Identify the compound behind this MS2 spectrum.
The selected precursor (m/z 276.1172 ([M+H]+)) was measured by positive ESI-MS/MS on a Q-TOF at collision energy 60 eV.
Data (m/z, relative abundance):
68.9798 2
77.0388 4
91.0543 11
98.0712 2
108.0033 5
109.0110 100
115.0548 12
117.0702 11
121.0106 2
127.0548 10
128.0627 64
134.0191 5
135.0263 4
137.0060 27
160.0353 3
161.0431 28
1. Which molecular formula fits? C14H17N3OS
2. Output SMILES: Cc1cc(NC(=O)c2ccccc2SC(C)C)[nH]n1
3. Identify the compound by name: N-(3-methyl-1H-pyrazol-5-yl)-2-(propan-2-ylsulfanyl)benzamide
